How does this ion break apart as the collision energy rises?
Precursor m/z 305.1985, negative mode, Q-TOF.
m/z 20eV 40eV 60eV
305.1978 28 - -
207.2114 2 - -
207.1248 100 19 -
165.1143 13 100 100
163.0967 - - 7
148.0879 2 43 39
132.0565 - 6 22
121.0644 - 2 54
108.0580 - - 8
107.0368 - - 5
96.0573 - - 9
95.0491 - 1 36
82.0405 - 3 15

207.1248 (C10H15N4O-) is most intense at low collision energy but is overtaken by 165.1143 (C8H13N4-) at high collision energy.
Adduct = [M-H]-
Fragments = 207.1248 C10H15N4O-; 165.1143 C8H13N4-; 148.0879 C8H10N3-; 132.0565 C7H6N3-; 121.0644 C8H9O-; 95.0491 C6H7O-; 82.0405 C3H4N3-
Formula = C16H26N4O2
Name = 2-(1-hydroxycyclohexyl)-1-[2-(5-methyl-1H-1,2,4-triazol-3-yl)piperidin-1-yl]ethan-1-one
Smiles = Cc1nc(C2CCCCN2C(=O)CC2(O)CCCCC2)n[nH]1
